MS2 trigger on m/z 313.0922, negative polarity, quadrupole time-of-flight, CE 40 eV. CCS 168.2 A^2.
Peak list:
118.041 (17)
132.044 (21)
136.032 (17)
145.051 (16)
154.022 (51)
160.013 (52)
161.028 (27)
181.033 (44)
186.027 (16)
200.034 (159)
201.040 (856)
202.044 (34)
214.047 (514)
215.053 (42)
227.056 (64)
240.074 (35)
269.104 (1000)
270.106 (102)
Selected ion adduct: [M-H]-. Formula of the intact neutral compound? C13H13F3N4O2. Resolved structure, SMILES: C1C(C(=O)O)CCCN1c1nccn2nc(C(F)(F)F)cc12.
